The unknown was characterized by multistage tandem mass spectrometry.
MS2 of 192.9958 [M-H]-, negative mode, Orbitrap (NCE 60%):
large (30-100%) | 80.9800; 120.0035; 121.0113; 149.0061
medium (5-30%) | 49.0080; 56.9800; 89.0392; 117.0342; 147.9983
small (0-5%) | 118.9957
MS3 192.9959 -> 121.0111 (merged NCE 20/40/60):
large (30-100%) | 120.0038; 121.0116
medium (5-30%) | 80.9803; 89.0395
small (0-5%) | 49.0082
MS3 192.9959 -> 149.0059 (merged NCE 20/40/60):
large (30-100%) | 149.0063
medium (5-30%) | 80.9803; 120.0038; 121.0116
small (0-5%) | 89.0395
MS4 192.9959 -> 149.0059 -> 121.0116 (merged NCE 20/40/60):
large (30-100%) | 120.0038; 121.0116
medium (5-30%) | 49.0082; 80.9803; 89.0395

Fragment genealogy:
C9H5O3S- -(C2O3)-> C7H5S-
C9H5O3S- -(CO2)-> C8H5OS- -(CO)-> C7H5S-
Question: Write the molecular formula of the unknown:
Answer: C9H6O3S
Question: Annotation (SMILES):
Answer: O=C(O)c1cc(O)c2ccsc2c1
